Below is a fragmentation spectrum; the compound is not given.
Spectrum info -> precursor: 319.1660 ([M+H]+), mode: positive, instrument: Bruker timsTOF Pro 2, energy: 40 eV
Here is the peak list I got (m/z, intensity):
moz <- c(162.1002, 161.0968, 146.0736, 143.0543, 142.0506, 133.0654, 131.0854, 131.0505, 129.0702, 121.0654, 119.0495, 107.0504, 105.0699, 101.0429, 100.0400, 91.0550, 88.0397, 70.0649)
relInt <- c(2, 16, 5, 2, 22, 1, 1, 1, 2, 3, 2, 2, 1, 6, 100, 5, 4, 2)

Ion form [M+H]+; neutral M computed as 319.1660 - 1.0073 = 318.1587.
A 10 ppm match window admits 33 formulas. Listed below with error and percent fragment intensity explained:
C10H22N8O2S +0.3 ppm, 86%
C17H22N2O4 +2.4 ppm, 95%
C11H23N6O3P +5.7 ppm, 94%
C10H19FN8O3 +7.3 ppm, 94%
Looks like C17H22N2O4 is the answer: fragments fit, +2.4 ppm, RDBE 8.
Formulas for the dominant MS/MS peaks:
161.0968 C11H13O+, loss of C6H10N2O3
146.0736 C10H10O+, loss of C7H13N2O3
142.0506 C6H8NO3+, loss of C11H15NO
121.0654 C8H9O+, loss of C9H14N2O3
100.0400 C4H6NO2+, loss of C13H17NO2
91.0550 C7H7+, loss of C10H16N2O4; benzyl/tropylium
88.0397 C3H6NO2+, loss of C14H17NO2
Identified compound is 3-{3-[2-(4-methoxyphenyl)pyrrolidin-1-yl]-3-oxopropyl}-1,3-oxazolidin-2-one; C17H22N2O4; C1CCC(c2ccc(OC)cc2)N1C(=O)CCN1CCOC1=O
